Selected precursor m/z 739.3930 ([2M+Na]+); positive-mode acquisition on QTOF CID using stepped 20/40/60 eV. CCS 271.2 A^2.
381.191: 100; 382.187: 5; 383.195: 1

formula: C19H26N4O3
